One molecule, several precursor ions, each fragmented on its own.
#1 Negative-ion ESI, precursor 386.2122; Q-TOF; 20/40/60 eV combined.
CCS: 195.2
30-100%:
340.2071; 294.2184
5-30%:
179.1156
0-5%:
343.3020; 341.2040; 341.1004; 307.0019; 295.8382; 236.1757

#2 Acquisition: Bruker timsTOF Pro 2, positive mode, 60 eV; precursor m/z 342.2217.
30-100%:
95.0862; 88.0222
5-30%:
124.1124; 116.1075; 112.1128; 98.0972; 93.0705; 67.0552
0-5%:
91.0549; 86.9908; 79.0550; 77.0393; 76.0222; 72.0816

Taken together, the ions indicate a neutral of 341.2140 from 386.2122 as [M+HCOO]-; 341.2144 from 342.2217 as [M+H]+.
What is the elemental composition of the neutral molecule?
C17H31N3O2S
Fragment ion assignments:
from the [M+H]+ precursor, 116.1075 C6H14NO+, 112.1128 C7H14N+, 95.0862 C7H11+, 93.0705 C7H9+, 88.0222 C3H6NS+
What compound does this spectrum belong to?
(4S)-N-{[1-(2,2-dimethylmorpholin-4-yl)cyclohexyl]methyl}-1,3-thiazolidine-4-carboxamide
Canonical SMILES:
CC1(C)CN(C2(CNC(=O)C3CSCN3)CCCCC2)CCO1
